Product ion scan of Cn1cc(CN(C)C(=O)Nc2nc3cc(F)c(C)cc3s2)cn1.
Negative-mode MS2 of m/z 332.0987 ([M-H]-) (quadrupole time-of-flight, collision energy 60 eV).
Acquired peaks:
Ion m/z = 81.044 132.998 147.036 153.005 154.012 179.009 180.016
rel_int = 31 48 32 93 74 33 1000
label = [C4H5N2-] - - [C7H4FNS-] [C7H5FNS-] [C8H4FN2S-] [C8H5FN2S-]
CCS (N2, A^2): 181.1
